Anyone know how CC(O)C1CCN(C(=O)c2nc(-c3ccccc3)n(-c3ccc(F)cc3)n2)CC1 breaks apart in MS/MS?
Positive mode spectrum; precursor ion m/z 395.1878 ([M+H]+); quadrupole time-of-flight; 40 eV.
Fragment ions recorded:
# S (above 30% of base peak)
266.073
# M (5-30%)
377.178 / 284.085 / 135.036
# W (below 5%)
395.189 / 295.100 / 283.100
Ion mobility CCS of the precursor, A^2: 200.0
